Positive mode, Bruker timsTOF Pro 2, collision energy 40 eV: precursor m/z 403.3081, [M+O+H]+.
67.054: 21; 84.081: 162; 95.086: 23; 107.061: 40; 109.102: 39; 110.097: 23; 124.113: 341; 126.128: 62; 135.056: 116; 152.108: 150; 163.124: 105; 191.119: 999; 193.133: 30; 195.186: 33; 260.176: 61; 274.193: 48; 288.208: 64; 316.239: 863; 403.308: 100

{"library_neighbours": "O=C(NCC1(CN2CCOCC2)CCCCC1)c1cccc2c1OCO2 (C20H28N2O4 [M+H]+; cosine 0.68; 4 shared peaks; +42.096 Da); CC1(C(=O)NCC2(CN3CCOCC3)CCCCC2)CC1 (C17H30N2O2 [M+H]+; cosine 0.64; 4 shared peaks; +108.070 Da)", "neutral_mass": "386.3046", "formula": "C23H38N4O", "fragments": "316.239 C19H30N3O+, 191.119 C11H15N2O+, 152.108 C9H14NO+, 124.113 C8H14N+, 84.081 C5H10N+", "smiles": "CC(C)Cn1ncc(C(=O)N2CCC(CCCN3CCCC3)CC2)c1C1CC1"}
